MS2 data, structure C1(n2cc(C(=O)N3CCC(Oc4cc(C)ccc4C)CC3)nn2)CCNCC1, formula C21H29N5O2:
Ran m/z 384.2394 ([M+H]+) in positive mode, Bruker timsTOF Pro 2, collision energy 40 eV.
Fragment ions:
82.0656 32
84.0813 100
96.0197 4
105.0702 6
123.0927 3
125.0467 5
135.0811 7
151.0871 12
161.0965 6
179.0936 11
204.1022 3
206.1552 4
Collision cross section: 202.8
